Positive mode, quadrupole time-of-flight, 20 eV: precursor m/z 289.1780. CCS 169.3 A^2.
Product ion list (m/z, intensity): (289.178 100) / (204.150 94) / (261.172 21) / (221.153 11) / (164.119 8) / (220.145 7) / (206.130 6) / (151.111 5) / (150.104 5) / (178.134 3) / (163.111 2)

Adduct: [M+H]+
Formula: C14H20N6O
Smiles: CCc1cc(N2CCC(O)(Cn3ccnn3)C2)nc(C)n1
